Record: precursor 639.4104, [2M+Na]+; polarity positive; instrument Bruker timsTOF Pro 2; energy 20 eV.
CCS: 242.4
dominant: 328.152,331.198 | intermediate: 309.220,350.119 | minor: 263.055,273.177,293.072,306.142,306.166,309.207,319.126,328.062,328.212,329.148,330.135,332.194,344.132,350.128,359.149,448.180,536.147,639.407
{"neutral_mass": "308.2100", "formula": "C17H28N2O3"}
